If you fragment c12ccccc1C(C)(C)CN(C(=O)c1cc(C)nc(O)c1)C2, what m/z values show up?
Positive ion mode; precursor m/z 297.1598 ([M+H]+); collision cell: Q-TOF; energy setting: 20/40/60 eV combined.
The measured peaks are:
91.0543 (7, C7H7+), 92.0500 (22, C6H6N+), 109.0528 (6, C6H7NO+), 110.0607 (42, C6H8NO+), 138.0555 (6, C7H8NO2+), 144.0811 (8, C10H10N+), 160.1125 (19, C11H14N+), 297.1600 (100, C18H21N2O2+)
